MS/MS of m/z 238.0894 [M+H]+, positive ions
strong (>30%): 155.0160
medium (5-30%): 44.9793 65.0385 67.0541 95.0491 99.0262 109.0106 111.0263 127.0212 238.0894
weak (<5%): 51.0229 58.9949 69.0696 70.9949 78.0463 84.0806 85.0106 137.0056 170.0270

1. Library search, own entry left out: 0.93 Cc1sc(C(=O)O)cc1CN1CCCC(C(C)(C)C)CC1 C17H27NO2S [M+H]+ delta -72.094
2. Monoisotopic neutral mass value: 237.0823
3. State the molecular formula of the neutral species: C12H15NO2S
4. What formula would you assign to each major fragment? 155.0160 C7H7O2S+, 127.0212 C6H7OS+, 109.0106 C6H5S+, 67.0541 C5H7+, 65.0385 C5H5+
5. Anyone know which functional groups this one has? carboxylic acid, tertiary amine, thiophene
6. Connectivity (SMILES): O=C(O)c1cc2c(s1)CN(C1CCCC1)C2
7. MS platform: Orbitrap ID-X, MSn scans merged into one pseudo-MS2
8. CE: stepped or merged NCE 20/30/40/60
